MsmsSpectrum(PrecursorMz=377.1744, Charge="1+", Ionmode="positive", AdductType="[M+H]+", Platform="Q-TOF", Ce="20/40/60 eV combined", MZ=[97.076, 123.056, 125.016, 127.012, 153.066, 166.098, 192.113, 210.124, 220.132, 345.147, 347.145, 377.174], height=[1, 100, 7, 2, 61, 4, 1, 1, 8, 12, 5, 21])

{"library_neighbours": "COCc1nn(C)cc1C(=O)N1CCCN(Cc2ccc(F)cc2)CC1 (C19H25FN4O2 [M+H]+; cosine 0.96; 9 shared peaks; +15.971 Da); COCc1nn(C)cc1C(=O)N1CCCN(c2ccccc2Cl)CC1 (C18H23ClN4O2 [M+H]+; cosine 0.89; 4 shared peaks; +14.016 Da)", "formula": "C19H25ClN4O2", "fragments": "345.147 C18H22ClN4O+, 166.098 C8H12N3O+, 153.066 C7H9N2O2+, 125.016 C7H6Cl+, 123.056 C6H7N2O+", "diagnostic_ions": "125.016 = chlorobenzyl", "smiles": "COCc1nn(C)cc1C(=O)N1CCCN(Cc2ccc(Cl)cc2)CC1"}
